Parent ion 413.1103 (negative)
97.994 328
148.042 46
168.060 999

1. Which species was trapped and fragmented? [M+HCOO]-
2. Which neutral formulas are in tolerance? C16H18F2N4O2S (+0.7 ppm), C10H20F4N4O4S (-5.5 ppm), C10H18ClF5N6O (-8.1 ppm); 125 CHNOPSFCl formulas within 10 ppm
3. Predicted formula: C16H18F2N4O2S
4. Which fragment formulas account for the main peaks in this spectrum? 168.060 C7H10N3S-
5. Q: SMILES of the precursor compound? c1(OC(F)F)ccccc1CNC(=O)N1CCN(c2nccs2)CC1
6. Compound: N-{[2-(difluoromethoxy)phenyl]methyl}-4-(1,3-thiazol-2-yl)piperazine-1-carboxamide
7. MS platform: Bruker timsTOF Pro 2
8. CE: 40 eV
9. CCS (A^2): 194.6
